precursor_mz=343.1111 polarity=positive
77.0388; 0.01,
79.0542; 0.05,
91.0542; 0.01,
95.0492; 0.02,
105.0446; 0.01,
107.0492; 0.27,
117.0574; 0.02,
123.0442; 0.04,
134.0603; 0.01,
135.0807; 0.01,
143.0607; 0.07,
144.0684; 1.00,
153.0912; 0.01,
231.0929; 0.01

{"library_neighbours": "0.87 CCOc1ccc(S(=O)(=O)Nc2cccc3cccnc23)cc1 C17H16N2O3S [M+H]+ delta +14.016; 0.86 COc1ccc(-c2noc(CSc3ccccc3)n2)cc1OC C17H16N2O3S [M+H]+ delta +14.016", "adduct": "[M+H]+", "formula": "C18H18N2O3S", "fragments": "144.0684 C9H8N2+, 143.0607 C9H7N2+, 107.0492 C7H7O+, 79.0542 C6H7+", "rdbe": "11", "smiles": "O(CC)c1cc(C)ccc1S(=O)(=O)Nc1cccc2cccnc12", "instrument": "Orbitrap ID-X", "collision_energy": "NCE 60"}
